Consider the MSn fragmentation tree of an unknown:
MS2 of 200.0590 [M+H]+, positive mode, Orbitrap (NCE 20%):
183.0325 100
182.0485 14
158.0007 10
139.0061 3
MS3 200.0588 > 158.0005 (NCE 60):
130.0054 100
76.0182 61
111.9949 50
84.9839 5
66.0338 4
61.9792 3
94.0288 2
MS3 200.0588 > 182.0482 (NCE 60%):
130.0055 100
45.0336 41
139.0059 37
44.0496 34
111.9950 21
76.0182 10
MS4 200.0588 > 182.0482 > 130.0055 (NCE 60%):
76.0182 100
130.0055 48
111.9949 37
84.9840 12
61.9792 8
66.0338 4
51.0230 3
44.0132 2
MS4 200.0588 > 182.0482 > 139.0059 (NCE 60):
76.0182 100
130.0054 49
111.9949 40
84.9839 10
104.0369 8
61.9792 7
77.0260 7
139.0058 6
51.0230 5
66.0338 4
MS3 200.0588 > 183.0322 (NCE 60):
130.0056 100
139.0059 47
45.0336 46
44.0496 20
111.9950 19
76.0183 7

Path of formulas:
C8H11ClN3O+ -(H2O)-> C8H9ClN3+ -(C2H5N)-> C6H4ClN2+
C8H11ClN3O+ -(H3N)-> C8H8ClN2O+
{"formula": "C8H10ClN3O", "smiles": "c1(C(=O)NCCN)ccc(Cl)cn1", "name": "Lazabemide"}
